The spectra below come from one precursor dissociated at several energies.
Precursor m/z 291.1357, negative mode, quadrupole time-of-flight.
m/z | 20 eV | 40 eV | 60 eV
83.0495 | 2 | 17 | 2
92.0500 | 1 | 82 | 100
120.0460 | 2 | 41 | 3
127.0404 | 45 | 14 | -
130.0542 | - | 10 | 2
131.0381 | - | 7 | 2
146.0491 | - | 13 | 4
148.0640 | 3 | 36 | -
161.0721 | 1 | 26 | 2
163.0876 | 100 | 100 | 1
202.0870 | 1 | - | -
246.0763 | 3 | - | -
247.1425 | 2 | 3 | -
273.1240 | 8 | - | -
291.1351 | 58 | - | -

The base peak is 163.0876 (C9H11N2O-) when the collision energy is low and 92.0500 (C6H6N-) when it is high.
PRECURSOR_TYPE: [M-H]-
Fragment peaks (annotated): 163.0876 C9H11N2O-; 161.0721 C9H9N2O-; 148.0640 C8H8N2O-; 146.0491 C8H6N2O-; 127.0404 C6H7O3-; 120.0460 C7H6NO-; 92.0500 C6H6N-; 83.0495 C5H7O-
What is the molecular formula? C15H20N2O4
Proposed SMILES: CN(C)C(=O)c1ccccc1NC(=O)CC(C)(C)C(=O)O
